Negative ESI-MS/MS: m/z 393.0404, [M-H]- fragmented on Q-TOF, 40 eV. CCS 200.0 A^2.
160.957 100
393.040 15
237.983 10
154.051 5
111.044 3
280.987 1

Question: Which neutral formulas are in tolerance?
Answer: C18H16Cl2N2O4 (-2.6 ppm), C16H10F3N4O3P (+8.7 ppm), C10H10F3N8O4P (-9.6 ppm); 235 CHNOPSFCl formulas within 10 ppm
Question: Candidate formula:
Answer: C18H16Cl2N2O4
Question: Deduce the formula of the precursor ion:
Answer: C18H15Cl2N2O4-
Question: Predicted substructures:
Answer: carboxylic acid, amide, benzene ring, pyridine, aryl chloride
Question: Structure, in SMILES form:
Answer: O=C(NC1CCC(C(=O)O)C1)c1ccc(Oc2cccc(Cl)c2Cl)nc1
Question: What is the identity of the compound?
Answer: (1S,3R)-3-[6-(2,3-dichlorophenoxy)pyridine-3-amido]cyclopentane-1-carboxylic acid
